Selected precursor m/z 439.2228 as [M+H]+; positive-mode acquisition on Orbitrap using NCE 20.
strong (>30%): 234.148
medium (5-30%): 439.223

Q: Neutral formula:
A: C25H30N2O5
Q: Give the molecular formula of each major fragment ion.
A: 234.148 C14H20NO2+
Q: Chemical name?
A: quinapril
Q: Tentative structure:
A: c1ccc(CCC(NC(C)C(=O)N2Cc3ccccc3CC2C(=O)O)C(=O)OCC)cc1
